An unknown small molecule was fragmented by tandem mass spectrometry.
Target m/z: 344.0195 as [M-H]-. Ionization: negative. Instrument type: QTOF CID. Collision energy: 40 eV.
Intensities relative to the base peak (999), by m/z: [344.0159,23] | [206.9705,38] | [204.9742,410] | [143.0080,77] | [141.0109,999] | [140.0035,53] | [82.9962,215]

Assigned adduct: [M-H]-. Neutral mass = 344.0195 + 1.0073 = 345.0268 Da.
Formula: C14H16ClNO3S2, +2.2 ppm, RDBE 7 (one of 114 candidates at 10 ppm).
Consistent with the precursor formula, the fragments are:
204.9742 C7H6ClO3S-, loss of C7H9NS
141.0109 C7H6ClO-, loss of C7H9NO2S2
140.0035 C7H5ClO-, loss of C7H10NO2S2
82.9962 C4H3S-, loss of C10H12ClNO3S
Candidate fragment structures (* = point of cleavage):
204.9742 *Oc1cc(C)c(Cl)cc1S(*)(=O)=O
141.0109 *Oc1cc(C)c(Cl)cc1*
140.0035 *Oc1cc(C)c(Cl)cc1*
82.9962 *c1cccs1
Note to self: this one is c1(Cl)cc(S(=O)(=O)NCc2cccs2)c(OCC)cc1C, C14H16ClNO3S2.
